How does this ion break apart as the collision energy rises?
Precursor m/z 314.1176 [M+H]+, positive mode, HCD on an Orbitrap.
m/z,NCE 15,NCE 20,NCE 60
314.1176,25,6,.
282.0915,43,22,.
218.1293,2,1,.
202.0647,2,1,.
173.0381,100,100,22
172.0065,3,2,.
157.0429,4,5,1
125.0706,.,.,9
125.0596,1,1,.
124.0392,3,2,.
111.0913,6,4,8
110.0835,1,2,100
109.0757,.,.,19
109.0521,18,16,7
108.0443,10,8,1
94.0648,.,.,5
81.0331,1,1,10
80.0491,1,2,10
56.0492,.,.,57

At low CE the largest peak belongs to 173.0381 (C6H9N2O2S+); by high CE, 110.0835 (C6H10N2+) is largest.
{"fragments": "282.0915 C12H16N3O3S+, 173.0381 C6H9N2O2S+, 110.0835 C6H10N2+, 109.0757 C6H9N2+, 109.0521 C6H7NO+, 80.0491 C5H6N+, 56.0492 C3H6N+", "formula": "C13H19N3O4S", "smiles": "COC(CNS(=O)(=O)c1c(C)nn(C)c1C)c1ccco1"}
